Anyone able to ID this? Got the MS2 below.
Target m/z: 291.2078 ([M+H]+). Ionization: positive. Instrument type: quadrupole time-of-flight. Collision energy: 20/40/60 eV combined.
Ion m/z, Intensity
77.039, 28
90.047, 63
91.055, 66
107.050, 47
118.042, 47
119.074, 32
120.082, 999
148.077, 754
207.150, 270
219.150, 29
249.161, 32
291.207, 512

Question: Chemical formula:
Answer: C17H26N2O2
Question: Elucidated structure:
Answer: CNC(=O)c1ccc(CN(C(C)C)C2CCOCC2)cc1
